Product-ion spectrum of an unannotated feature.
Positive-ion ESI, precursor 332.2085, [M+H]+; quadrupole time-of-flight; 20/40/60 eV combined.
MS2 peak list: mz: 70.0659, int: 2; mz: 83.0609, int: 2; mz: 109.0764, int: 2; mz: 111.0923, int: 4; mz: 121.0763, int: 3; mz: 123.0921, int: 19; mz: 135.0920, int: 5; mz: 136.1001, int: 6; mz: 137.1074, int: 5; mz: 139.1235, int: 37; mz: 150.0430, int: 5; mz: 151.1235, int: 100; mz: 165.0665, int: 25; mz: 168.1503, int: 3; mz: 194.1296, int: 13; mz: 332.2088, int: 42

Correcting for [M+H]+, the parent compound comes out at 332.2085 - 1.0073 = 331.2012 Da.
There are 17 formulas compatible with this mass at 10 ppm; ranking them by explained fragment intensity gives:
C17H25N5O2 +1.2 ppm, 99%
C14H26FN5O3 -2.2 ppm, 88%
C15H30N3O3P -3.8 ppm, 88%
C12H26ClN9 +3.8 ppm, 86%
C14H29N5O2S -9.0 ppm, 86%
The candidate C17H25N5O2 wins on explained fragment intensity; error +1.2 ppm, RDBE 8.
Assigned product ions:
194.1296 C10H16N3O+, loss of C7H10N2O
165.0665 C8H9N2O2+, loss of C9H17N3
151.1235 C9H15N2+, loss of C8H11N3O2
139.1235 C8H15N2+, loss of C9H11N3O2
137.1074 C8H13N2+, loss of C9H13N3O2
136.1001 C8H12N2+, loss of C9H14N3O2
123.0921 C7H11N2+, loss of C10H15N3O2
Result: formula C17H25N5O2, SMILES n1c(OC)ccc(NC(=O)NCc2c(CC)nn(C)c2CC)c1C
